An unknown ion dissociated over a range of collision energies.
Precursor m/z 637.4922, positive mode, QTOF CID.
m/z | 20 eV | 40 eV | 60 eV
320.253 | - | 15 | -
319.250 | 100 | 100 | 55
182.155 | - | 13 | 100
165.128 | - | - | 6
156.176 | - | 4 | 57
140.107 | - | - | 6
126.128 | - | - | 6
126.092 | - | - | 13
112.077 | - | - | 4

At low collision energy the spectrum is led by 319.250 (C18H31N4O+); at high energy, 182.155 (C11H20NO+) takes over.
ADDUCT	[2M+H]+
FORMULA	C18H30N4O
SMILES	C1c2cn[nH]c2CCC1NC(=O)N1CCCC(CC)(CC)CC1
